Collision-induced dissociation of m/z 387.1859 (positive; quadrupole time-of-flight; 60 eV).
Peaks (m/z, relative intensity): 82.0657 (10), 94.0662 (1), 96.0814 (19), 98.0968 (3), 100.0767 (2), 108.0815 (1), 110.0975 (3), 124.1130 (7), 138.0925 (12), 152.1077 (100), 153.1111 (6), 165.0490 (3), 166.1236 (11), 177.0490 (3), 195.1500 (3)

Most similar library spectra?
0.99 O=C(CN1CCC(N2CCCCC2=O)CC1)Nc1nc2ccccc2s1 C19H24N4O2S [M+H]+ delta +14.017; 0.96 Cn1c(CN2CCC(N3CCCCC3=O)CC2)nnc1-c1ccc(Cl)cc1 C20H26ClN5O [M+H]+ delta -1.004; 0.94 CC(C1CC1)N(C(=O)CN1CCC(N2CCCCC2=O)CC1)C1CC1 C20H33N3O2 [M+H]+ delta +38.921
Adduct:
[M+H]+
Uncharged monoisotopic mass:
386.1776
Deduce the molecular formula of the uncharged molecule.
C20H26N4O2S
What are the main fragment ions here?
152.1077 C9H14NO+; 138.0925 C8H12NO+; 96.0814 C6H10N+
Identify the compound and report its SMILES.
Cc1ccc2nc(NC(=O)CN3CCC(N4CCCCC4=O)CC3)sc2c1
